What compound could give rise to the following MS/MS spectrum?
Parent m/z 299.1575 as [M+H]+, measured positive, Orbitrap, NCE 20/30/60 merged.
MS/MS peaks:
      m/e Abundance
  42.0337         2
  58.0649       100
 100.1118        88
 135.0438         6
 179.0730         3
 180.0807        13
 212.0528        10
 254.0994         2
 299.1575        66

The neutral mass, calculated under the [M+H]+ assumption, is 299.1575 - 1.0073 = 298.1502 Da.
Only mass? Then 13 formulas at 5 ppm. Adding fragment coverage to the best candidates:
C10H18N8O3 +0.1 ppm, 93%
C18H22N2S -0.5 ppm, 97%
C12H21F3N2O3 -0.7 ppm, 90%
C8H20F2N8S +0.9 ppm, 96%
C15H20F2N2O2 +3.2 ppm, 87%
Fragment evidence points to C18H22N2S; deviation -0.5 ppm, 9 rings plus double bonds.
The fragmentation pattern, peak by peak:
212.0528 C13H10NS+, loss of C5H13N
180.0807 C13H10N+, loss of C5H13NS
100.1118 C6H14N+, loss of C12H9NS
58.0649 C3H8N+, loss of C15H15NS; dimethyliminium
Bond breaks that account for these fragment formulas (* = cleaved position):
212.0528 *CN1c2ccccc2Sc2ccccc21
100.1118 *CC(C)CN(C)C
58.0649 *CN(C)C
The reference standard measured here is trimeprazine, C18H22N2S, CC(CN(C)C)CN1c2ccccc2Sc2ccccc21.
